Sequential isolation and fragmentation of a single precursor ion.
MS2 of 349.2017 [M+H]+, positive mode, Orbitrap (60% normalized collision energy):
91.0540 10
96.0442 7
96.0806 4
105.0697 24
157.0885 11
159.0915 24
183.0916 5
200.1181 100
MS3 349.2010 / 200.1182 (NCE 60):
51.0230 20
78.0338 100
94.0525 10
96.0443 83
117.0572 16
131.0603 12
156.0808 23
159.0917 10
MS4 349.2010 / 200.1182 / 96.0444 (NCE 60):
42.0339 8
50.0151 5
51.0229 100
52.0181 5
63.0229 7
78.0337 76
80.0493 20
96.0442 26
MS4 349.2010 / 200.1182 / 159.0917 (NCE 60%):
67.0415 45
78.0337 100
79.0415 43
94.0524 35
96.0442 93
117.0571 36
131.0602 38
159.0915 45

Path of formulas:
C21H25N4O+, minus C9H11NO gives C12H14N3+, minus C2H3N gives C10H11N2+
- Which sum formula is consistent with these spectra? C21H24N4O
- Compound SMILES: c1(CCNC(=O)CCc2ccccc2)c(C)nn(-c2ccccn2)c1C
